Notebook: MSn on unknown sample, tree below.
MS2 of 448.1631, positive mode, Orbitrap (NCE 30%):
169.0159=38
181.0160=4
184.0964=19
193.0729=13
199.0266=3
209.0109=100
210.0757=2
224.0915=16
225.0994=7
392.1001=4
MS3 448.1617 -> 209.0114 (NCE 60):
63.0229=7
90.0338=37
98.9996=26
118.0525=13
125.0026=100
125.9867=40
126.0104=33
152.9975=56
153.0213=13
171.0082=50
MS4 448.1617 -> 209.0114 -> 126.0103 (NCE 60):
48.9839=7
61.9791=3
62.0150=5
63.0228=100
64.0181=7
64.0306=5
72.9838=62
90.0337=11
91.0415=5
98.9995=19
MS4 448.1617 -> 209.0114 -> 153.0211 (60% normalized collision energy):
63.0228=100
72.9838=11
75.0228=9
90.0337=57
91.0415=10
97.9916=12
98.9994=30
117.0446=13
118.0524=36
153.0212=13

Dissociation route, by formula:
C22H27ClN3O5+ -(C13H21NO3)-> C9H6ClN2O2+ -(C2O2)-> C7H6ClN2+
Adduct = [M+H]+
Formula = C22H26ClN3O5
Smiles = COc1c(OC)cc(NC(=O)Cn2c3ccc(Cl)cc3c(=O)n2C(C)(C)C)cc1OC
